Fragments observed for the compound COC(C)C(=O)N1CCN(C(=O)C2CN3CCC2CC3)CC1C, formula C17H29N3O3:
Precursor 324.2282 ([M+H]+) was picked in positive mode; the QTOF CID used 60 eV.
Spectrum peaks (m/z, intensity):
[195.150,20] <C11H19N2O+>
[167.118,27] <C9H15N2O+>
[138.092,32] <C8H12NO+>
[113.108,43] <C6H13N2+>
[110.097,62] <C7H12N+>
[98.084,21] <C5H10N2+>
[84.082,24] <C5H10N+>
[82.066,100] <C5H8N+>
